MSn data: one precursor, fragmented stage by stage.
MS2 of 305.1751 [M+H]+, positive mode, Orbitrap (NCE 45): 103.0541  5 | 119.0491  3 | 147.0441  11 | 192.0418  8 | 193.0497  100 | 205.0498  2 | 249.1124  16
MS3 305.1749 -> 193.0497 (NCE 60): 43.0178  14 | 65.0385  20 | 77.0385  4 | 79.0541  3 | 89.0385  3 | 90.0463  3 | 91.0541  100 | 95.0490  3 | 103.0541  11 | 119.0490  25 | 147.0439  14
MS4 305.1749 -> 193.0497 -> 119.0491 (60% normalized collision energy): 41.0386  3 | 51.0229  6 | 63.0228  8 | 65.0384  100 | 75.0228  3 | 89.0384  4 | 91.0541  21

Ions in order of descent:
C18H25O4+ -(C8H16)-> C10H9O4+
Which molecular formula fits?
C18H24O4
Canonical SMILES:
CCCCOc1ccc2c(C)cc(=O)oc2c1OCCCC
